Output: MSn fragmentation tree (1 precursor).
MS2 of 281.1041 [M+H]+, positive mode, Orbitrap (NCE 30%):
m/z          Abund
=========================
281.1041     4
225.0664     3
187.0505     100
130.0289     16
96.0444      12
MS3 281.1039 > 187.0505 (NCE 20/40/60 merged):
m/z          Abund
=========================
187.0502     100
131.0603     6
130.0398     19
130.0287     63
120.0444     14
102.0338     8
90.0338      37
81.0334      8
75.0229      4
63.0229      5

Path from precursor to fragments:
C15H13N4O2+ -(C5H6N2)-> C10H7N2O2+
Formula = C15H12N4O2
Smiles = c1(C(=O)Nc2ccncc2)ccccc1-c1nc(C)no1
